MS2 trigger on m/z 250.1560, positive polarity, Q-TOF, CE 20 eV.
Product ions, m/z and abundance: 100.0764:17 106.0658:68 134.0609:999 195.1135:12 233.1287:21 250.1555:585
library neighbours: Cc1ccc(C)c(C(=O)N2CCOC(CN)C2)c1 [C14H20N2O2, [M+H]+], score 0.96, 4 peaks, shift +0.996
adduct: [M+H]+
formula: C13H19N3O2
fragments: 134.0609 C8H8NO+, 106.0658 C7H8N+
rdbe: 6
smiles: C1(CN)CN(C(=O)c2ccc(C)nc2C)CCO1
